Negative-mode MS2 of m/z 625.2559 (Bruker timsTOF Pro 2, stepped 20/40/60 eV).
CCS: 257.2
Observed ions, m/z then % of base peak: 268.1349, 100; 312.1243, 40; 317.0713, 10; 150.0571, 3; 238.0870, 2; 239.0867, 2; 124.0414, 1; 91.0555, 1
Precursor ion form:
[2M-H]-
Mass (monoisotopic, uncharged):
313.1314
Which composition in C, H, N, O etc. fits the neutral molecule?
C18H19NO4
What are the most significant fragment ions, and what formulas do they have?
312.1243 C18H18NO4-; 268.1349 C17H18NO2-
What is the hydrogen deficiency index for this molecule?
10
Functional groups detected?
carboxylic acid, amide, benzene ring, piperidine, furan
Enter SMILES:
C1CC(C(=O)O)(c2ccccc2)CCN1C(=O)c1ccoc1C
